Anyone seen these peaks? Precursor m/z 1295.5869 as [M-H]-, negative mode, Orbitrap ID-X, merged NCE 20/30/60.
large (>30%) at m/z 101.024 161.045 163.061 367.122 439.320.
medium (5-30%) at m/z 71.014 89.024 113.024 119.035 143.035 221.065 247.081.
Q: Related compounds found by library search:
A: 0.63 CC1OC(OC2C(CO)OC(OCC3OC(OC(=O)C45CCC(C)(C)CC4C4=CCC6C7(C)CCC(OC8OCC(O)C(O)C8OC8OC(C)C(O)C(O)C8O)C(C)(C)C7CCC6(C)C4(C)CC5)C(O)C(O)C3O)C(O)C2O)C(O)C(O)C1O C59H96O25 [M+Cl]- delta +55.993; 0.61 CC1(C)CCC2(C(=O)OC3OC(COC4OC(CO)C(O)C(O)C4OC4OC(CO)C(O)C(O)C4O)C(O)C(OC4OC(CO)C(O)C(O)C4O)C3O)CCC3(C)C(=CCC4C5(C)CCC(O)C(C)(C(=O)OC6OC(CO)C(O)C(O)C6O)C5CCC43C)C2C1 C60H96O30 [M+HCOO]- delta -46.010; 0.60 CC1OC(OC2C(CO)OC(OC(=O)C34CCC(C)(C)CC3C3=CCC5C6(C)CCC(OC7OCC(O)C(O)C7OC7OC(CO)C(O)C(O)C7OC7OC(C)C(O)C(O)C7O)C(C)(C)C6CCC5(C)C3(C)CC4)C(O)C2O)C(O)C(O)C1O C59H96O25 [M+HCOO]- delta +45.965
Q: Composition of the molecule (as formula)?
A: C60H96O30
Q: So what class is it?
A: Terpene glycosides
Q: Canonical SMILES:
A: CC1OC(OC2C(CO)OC(OCC3OC(OC(=O)C45CCC(C)(C)CC4C4=CCC6C7(C)CC(O)C(OC8OC(CO)C(O)C(O)C8O)C(C)(C(=O)O)C7CCC6(C)C4(C)CC5)C(OC4OC(CO)C(O)C(O)C4O)C(O)C3O)C(O)C2O)C(O)C(O)C1O
